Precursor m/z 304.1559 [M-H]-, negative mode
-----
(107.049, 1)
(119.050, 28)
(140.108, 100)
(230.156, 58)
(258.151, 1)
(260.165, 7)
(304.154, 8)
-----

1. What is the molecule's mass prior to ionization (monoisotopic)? 305.1627
2. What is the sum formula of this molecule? C17H23NO4
3. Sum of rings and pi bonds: 7
4. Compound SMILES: COc1ccc(CNC(=O)C2CCCC(C)C2)cc1C(=O)O
5. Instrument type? Bruker timsTOF Pro 2
6. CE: stepped 20/40/60 eV
7. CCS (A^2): 185.8
